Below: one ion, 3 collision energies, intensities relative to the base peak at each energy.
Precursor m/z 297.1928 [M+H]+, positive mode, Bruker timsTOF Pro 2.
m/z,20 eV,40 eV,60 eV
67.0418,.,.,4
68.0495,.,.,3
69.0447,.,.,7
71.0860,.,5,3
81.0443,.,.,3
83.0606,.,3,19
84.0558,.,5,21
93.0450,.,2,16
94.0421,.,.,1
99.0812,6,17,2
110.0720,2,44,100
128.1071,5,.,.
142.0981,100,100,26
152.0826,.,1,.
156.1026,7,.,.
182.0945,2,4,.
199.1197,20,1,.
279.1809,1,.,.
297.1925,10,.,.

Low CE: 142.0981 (C6H12N3O+) most intense. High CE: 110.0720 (C5H8N3+) most intense.
- Product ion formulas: 199.1197 C8H15N4O2+, 142.0981 C6H12N3O+, 110.0720 C5H8N3+, 99.0812 C6H11O+, 93.0450 C5H5N2+, 84.0558 C3H6N3+, 83.0606 C4H7N2+
- Neutral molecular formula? C14H24N4O3
- What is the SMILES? COCCn1ccc(NC(=O)CNC(=O)CC(C)(C)C)n1
